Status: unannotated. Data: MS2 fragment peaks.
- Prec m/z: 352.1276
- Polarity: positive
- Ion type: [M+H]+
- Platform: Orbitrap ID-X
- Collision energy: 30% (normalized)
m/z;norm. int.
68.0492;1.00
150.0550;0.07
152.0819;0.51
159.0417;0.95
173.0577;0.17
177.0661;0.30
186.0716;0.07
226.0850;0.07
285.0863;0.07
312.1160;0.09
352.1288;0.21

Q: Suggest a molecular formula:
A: C17H16F3N3O2
Q: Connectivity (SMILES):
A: O=C(NCc1cccc(C(F)(F)F)c1)c1ncoc1C1C2CNC1C2
